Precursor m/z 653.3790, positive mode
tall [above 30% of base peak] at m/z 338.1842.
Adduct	[2M+Na]+
Formula	C18H25N3O2
Fragments	338.1842 C18H25N3NaO2+
Instrument	Bruker timsTOF Pro 2
Collision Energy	60 eV
Ccs	266.7
